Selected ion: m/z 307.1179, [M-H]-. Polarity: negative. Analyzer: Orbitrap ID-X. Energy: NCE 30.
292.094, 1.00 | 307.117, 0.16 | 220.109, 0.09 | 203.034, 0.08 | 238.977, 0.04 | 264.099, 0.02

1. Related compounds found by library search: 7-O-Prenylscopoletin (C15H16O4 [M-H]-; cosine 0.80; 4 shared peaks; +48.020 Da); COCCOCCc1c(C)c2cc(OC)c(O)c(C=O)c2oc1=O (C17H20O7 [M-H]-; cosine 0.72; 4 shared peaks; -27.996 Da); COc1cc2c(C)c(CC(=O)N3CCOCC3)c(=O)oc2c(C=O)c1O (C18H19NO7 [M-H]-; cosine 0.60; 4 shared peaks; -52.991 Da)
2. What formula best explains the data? C16H20O6
3. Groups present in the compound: phenol; methoxy; benzene ring
4. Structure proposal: COCCOCCc1c(C)c2cc(OC)c(O)cc2oc1=O
